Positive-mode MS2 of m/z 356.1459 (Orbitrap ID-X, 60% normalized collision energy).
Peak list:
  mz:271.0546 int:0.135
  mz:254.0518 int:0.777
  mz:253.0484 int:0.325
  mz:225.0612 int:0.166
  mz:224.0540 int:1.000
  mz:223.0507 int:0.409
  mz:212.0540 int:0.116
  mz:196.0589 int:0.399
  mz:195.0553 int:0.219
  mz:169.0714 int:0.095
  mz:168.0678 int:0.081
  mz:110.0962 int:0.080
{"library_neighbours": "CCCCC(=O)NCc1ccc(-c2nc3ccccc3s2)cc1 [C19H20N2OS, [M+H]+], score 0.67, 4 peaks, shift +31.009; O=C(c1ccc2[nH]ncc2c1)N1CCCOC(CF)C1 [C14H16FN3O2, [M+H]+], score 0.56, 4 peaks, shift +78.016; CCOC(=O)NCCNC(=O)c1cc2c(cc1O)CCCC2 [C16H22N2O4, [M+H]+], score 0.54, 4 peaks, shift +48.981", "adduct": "[M]+", "neutral_mass": "356.1460", "formula": "C16H19F3N4O2", "groups": "carboxylic acid; piperidine; pyrrolidine; pyrimidine; trifluoromethyl", "name": "Ketohexokinase inhibitor 1", "smiles": "CC1CCN1c1nc(N2CC3C(CC(=O)O)C3C2)cc(C(F)(F)F)n1"}
